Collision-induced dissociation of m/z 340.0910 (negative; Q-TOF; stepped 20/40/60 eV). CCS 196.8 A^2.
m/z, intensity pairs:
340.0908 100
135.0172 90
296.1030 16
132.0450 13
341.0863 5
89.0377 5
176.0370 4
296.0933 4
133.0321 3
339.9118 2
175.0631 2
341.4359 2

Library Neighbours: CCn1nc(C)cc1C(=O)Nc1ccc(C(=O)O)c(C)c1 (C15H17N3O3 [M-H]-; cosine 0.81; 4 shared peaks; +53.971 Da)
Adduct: [M-H]-
Formula: C15H14F3N3O3
Precursor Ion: C15H13F3N3O3-
Fragments: 296.1030 C14H13F3N3O-; 135.0172 C4H2F3N2-; 132.0450 C8H6NO-
Smiles: C(F)(F)(F)c1ccn(C(C)C(=O)Nc2ccc(C)c(C(=O)O)c2)n1
Name: 2-methyl-5-{2-[3-(trifluoromethyl)-1H-pyrazol-1-yl]propanamido}benzoic acid
